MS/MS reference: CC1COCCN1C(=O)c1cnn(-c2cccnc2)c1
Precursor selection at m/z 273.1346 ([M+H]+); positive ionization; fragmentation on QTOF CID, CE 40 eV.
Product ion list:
• 78.035 : 43
• 79.042 : 73
• 105.046 : 143
• 117.046 : 72
• 119.062 : 54
• 121.040 : 114
• 144.057 : 175
• 145.040 : 1000
• 172.051 : 954
• 174.067 : 89
• 231.089 : 95
• 273.136 : 383
CCS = 173.6
